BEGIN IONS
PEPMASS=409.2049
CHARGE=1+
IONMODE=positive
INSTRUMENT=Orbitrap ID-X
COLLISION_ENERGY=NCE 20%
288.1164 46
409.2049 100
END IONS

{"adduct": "[M+H]+", "neutral_mass": "408.1984", "formula": "C23H28N4OS", "fragments": "288.1164 C15H18N3OS+", "smiles": "CCCn1c(CCc2ccccc2)nnc1SCC(=O)Nc1c(C)cccc1C"}
